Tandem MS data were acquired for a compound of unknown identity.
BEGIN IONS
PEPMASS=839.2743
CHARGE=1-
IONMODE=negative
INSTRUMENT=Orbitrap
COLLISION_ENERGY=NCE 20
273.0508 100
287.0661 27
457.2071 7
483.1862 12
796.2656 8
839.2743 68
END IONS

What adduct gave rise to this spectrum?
[M-H]-
Predicted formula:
C42H45ClN8O7S
Any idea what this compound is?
dBET6
Structure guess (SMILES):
Cc1sc2c(c1C)C(c1ccc(Cl)cc1)=NC(CC(=O)NCCCCCCCCNC(=O)COc1cccc3c1C(=O)N(C1CCC(=O)NC1=O)C3=O)c1nnc(C)n1-2
